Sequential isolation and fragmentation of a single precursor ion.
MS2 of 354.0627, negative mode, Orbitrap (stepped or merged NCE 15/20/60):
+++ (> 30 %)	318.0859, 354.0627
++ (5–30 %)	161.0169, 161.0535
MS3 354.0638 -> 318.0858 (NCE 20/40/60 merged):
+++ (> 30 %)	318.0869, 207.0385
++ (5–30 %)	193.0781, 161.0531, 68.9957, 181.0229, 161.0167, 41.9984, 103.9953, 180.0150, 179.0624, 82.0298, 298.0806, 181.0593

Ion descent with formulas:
C13H13ClF4N3O2- -(ClH)-> C13H12F4N3O2-
adduct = [M+Cl]-
formula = C13H13F4N3O2
smiles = O=C1N(CC(=O)NCC(F)(F)F)CCN1c1ccc(F)cc1
